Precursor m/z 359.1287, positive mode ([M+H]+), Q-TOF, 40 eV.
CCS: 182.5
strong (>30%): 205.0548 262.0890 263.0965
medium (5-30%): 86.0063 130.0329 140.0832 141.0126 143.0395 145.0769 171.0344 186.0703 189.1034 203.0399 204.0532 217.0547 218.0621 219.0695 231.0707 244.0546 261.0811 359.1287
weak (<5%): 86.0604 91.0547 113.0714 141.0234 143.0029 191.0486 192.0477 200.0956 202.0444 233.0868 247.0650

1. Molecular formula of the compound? C16H18N6O2S
2. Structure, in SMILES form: Cc1nc(CSc2nnc(N3CCOCC3)n2-c2ccccc2)no1
3. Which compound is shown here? 4-(5-{[(5-methyl-1,2,4-oxadiazol-3-yl)methyl]sulfanyl}-4-phenyl-4H-1,2,4-triazol-3-yl)morpholine
